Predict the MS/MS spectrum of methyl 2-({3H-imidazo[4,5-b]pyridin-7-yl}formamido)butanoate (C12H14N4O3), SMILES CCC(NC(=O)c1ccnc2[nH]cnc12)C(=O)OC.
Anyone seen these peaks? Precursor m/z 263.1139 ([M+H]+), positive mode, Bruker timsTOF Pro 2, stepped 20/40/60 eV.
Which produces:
91.0299:10 118.0404:78 [C6H4N3+] 145.0511:23 [C7H5N4+] 146.0350:55 [C7H4N3O+] 164.0459:4 185.0826:27 [C10H9N4+] 203.0931:100 [C10H11N4O+] 263.1143:36 [C12H15N4O3+]
CCS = 161.9
